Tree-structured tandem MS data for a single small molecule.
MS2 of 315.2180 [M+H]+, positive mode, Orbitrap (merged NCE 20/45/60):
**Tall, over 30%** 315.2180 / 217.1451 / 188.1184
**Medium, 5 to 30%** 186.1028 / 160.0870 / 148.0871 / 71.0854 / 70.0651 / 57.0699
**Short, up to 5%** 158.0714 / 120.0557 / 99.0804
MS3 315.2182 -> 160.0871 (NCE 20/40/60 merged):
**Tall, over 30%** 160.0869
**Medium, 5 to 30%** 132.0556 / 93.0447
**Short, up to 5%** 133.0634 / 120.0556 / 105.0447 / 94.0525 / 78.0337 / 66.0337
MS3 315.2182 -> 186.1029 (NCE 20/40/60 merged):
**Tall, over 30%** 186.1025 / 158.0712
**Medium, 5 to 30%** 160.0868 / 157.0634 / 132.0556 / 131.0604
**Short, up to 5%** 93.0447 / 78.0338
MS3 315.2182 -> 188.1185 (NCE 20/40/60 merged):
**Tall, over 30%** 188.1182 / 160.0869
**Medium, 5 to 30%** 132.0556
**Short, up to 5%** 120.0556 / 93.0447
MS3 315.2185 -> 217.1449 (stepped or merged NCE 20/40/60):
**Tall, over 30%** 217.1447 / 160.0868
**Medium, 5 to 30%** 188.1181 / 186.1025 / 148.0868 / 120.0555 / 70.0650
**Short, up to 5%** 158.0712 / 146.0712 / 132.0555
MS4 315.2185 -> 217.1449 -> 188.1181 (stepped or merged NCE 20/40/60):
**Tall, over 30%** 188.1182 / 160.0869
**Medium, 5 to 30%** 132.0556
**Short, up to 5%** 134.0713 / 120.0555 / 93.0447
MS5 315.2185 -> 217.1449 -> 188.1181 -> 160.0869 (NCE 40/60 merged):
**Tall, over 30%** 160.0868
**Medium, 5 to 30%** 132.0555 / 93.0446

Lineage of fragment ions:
C18H27N4O+ -(C9H17NO)-> C9H10N3+
C18H27N4O+ -(C7H15NO)-> C11H12N3+
C18H27N4O+ -(C7H13NO)-> C11H14N3+
C18H27N4O+ -(C6H10O)-> C12H17N4+ -(CH3N)-> C11H14N3+ -(C2H4)-> C9H10N3+
Question: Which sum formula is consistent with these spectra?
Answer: C18H26N4O
Question: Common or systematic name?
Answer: 1-(3-{3-ETHYL-3H-IMIDAZO[4,5-B]PYRIDIN-2-YL}PYRROLIDIN-1-YL)-3,3-DIMETHYLBUTAN-1-ONE
Question: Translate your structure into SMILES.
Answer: CCn1c(C2CCN(C(=O)CC(C)(C)C)C2)nc2cccnc21
